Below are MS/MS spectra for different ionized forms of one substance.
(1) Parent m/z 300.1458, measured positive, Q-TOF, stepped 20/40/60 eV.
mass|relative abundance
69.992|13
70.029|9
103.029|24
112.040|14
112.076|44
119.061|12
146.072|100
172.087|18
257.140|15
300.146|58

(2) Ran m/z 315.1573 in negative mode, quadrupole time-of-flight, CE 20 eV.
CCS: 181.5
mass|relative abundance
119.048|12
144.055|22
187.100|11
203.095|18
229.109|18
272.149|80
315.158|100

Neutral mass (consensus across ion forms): 316.1651 from 300.1458 as [M+H-NH3]+; 316.1646 from 315.1573 as [M-H]-
FORMULA: C15H20N6O2
FRAGMENTS: from the [M-H]- precursor, 272.149 C14H18N5O-; 229.109 C12H13N4O-; 187.100 C10H11N4-; 144.055 C8H6N3-
SMILES: C(CC(=O)NC(N)=O)CN1CCN(c2cc(C#N)ccn2)CC1
